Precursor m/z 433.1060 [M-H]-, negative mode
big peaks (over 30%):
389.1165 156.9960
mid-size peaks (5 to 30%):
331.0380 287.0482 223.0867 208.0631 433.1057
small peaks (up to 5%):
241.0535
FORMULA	C20H22N2O7S
PRECURSOR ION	C20H21N2O7S-
CLASS	Benzoic acids and derivatives
NAME	Sivelestat
SMILES	CC(C)(C)C(=O)Oc1ccc(S(=O)(=O)Nc2ccccc2C(=O)NCC(=O)O)cc1
INSTRUMENT	Orbitrap ID-X
COLLISION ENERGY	NCE 30
